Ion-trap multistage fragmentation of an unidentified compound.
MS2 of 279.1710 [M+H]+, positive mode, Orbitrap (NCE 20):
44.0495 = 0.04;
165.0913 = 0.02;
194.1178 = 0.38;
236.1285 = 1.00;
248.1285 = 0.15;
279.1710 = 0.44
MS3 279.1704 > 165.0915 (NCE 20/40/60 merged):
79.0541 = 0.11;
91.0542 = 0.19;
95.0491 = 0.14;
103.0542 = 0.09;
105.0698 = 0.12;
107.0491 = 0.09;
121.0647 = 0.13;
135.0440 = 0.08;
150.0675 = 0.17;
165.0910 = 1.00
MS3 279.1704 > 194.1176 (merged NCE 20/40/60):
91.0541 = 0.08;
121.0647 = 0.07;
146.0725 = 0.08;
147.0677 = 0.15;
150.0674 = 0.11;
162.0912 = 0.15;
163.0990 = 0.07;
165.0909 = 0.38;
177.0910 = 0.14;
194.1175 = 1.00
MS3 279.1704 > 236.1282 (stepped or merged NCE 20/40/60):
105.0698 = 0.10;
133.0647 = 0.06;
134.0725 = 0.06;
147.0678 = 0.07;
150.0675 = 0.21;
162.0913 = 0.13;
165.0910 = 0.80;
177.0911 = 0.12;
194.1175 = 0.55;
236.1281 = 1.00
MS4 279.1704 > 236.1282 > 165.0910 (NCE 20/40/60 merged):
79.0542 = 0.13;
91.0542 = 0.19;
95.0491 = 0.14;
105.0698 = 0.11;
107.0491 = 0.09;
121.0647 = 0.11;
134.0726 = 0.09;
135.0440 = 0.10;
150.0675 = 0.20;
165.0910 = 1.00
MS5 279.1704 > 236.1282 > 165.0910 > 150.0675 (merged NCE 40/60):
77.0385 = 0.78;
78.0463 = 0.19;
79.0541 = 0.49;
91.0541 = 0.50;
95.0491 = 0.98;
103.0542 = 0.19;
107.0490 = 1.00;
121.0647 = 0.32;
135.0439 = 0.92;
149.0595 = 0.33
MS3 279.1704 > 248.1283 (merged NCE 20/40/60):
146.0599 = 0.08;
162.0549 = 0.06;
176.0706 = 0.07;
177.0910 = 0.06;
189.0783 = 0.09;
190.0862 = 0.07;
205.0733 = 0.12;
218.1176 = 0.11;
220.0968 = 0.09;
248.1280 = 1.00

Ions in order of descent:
C15H23N2O3+ -(C5H10N2O)-> C10H13O2+
C15H23N2O3+ -(C4H7NO)-> C11H16NO2+
C15H23N2O3+ -(C2H5N)-> C13H18NO3+ -(C3H5NO)-> C10H13O2+ -(CH3)-> C9H10O2+
C15H23N2O3+ -(CH5N)-> C14H18NO3+
- Neutral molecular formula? C15H22N2O3
- Please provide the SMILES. CNCCC(=O)N1CCc2cc(OC)c(OC)cc2C1
